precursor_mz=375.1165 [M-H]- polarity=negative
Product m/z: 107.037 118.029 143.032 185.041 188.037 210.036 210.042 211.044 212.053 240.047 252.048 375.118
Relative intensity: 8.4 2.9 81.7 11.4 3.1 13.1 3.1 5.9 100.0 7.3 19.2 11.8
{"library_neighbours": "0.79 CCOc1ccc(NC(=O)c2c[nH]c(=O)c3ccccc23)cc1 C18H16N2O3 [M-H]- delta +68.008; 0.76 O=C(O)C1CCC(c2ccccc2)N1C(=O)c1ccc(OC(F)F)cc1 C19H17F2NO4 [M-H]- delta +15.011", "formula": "C19H18F2N2O4", "rdbe": "11", "groups": "amide, lactam, methoxy, benzene ring", "smiles": "c1(N2CCC(NC(=O)c3ccc(OC(F)F)cc3)C2=O)ccccc1OC", "instrument": "Bruker timsTOF Pro 2", "collision_energy": "40 eV", "ccs": "191.0"}
